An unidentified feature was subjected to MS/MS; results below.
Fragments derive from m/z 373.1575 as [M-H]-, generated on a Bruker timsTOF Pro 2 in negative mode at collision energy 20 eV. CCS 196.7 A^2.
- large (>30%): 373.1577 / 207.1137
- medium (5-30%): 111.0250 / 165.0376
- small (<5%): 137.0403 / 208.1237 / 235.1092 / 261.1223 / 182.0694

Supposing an [M-H]- ion, M works out to 373.1575 + 1.0073 = 374.1648 Da.
Of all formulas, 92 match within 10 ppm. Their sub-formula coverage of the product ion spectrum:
C13H23FN8O2S -0.3 ppm, 100%
C20H23FN2O4 +1.6 ppm, 100%
C16H22N8OS +2.8 ppm, 100%
C18H28FO5P -2.8 ppm, 100%
C20H26N2O3S -4.4 ppm, 100%
Fragment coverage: C20H23FN2O4 equals C16H22N8OS. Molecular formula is C20H23FN2O4 (+1.6 ppm, RDBE 10).
Breaking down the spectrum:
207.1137 C11H15N2O2-, loss of C9H7FO2
165.0376 C9H6FO2-, loss of C11H16N2O2
137.0403 C8H6FO-, loss of C12H16N2O3
111.0250 C6H4FO-, loss of C14H18N2O3
Product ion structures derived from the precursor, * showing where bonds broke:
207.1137 *N1CCC(NC(=O)c2ccoc2C)CC1
165.0376 *C(=O)C(C)Oc1cccc(F)c1
137.0403 *C(C)Oc1cccc(F)c1
111.0250 *Oc1cccc(F)c1
Matched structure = N-{1-[2-(3-fluorophenoxy)propanoyl]piperidin-4-yl}-2-methylfuran-3-carboxamide, C20H23FN2O4, Cc1occc1C(=O)NC1CCN(C(=O)C(C)Oc2cccc(F)c2)CC1
